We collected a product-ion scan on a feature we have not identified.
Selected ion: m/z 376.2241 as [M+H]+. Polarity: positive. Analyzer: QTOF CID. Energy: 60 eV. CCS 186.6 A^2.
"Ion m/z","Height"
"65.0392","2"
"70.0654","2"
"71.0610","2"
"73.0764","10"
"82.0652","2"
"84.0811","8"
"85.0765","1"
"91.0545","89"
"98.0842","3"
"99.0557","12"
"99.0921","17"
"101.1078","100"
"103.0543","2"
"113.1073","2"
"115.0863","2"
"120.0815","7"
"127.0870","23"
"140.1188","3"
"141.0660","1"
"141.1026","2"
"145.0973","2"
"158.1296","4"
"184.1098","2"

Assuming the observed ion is [M+H]+, M is 376.2241 - 1.0073 = 375.2168 Da.
Elemental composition C20H29N3O4 (+2.7 ppm, RDBE 8), picked from 40 formulas within 10 ppm.
Annotated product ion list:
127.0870 C6H11N2O+, loss of C14H19NO3
101.1078 C5H13N2+, loss of C15H17NO4
99.0921 C5H11N2+, loss of C15H19NO4
99.0557 C4H7N2O+, loss of C16H23NO3
91.0545 C7H7+, loss of C13H23N3O4; benzyl/tropylium
84.0811 C5H10N+, loss of C15H20N2O4
73.0764 C3H9N2+, loss of C17H21NO4
Each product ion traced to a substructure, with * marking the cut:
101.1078 *N1CCCN(*)CC1
99.0921 *N1CCCN(*)CC1
91.0545 *Cc1ccccc1
Everything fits 2-methylpropyl 4-[2-(2-phenylacetamido)acetyl]-1,4-diazepane-1-carboxylate, C20H29N3O4, SMILES CC(C)COC(=O)N1CCCN(C(=O)CNC(=O)Cc2ccccc2)CC1.
